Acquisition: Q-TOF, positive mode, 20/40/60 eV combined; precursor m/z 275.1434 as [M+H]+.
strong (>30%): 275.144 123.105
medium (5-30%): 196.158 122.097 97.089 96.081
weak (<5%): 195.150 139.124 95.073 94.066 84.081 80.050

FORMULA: C12H22N2O3S
SMILES: CC(C(=O)NC1CCN2CCCCC12)S(C)(=O)=O
